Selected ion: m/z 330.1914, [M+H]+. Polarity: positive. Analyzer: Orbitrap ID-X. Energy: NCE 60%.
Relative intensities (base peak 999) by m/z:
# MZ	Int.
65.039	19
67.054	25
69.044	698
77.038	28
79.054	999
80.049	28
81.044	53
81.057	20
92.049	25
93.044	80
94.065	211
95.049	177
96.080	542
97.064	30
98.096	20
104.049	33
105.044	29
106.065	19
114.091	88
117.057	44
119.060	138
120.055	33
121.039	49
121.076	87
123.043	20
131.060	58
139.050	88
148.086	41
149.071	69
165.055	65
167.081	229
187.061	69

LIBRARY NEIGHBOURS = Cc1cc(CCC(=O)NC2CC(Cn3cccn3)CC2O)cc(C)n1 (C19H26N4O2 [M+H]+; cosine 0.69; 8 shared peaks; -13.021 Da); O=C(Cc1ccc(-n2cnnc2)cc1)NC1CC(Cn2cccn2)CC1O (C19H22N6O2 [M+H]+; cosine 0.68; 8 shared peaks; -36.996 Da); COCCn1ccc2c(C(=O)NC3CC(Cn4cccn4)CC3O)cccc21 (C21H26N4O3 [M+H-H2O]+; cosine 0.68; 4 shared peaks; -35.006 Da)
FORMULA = C17H23N5O2
FRAGMENTS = 96.080 C6H10N+, 95.049 C6H7O+, 94.065 C6H8N+, 79.054 C6H7+, 69.044 C3H5N2+
SMILES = O=C(NC1CC(Cn2cccn2)CC1O)c1[nH]ncc1C1CCC1
